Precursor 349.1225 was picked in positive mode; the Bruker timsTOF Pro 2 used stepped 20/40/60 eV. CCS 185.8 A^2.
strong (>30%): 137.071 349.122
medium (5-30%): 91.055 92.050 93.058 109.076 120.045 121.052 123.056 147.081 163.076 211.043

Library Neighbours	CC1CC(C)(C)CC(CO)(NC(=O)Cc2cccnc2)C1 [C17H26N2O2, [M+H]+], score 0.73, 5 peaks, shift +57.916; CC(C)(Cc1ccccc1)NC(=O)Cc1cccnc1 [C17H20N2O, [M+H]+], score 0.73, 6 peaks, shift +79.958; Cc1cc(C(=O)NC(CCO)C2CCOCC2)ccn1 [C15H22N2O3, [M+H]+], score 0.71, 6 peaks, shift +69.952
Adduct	[M+H]+
Formula	C17H20N2O4S
Fragments	211.043 C10H11O3S+, 147.081 C10H11O+, 137.071 C7H9N2O+, 121.052 C7H7NO+, 120.045 C7H6NO+, 109.076 C6H9N2+, 93.058 C6H7N+, 92.050 C6H6N+
Diagnostic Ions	91.055 = benzyl/tropylium
Smiles	COc1ccc(C)nc1NS(=O)(=O)c1ccc2c(c1)CC(C)(C)O2
Name	N-(3-methoxy-6-methylpyridin-2-yl)-2,2-dimethyl-2,3-dihydro-1-benzofuran-5-sulfonamide
